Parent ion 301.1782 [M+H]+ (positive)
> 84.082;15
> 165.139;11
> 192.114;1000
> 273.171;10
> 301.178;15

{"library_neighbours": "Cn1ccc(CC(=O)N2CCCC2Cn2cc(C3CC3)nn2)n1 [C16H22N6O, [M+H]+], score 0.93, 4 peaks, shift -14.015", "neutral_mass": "300.1699", "formula": "C15H20N6O", "groups": "amide; pyrrolidine; pyrazole", "smiles": "O=C(Cc1ccn[nH]1)N1CCCC1Cn1cc(C2CC2)nn1", "name": "1-[(2S)-2-[(4-cyclopropyl-1H-1,2,3-triazol-1-yl)methyl]pyrrolidin-1-yl]-2-(1H-pyrazol-5-yl)ethan-1-one", "instrument": "Bruker timsTOF Pro 2", "collision_energy": "20 eV"}
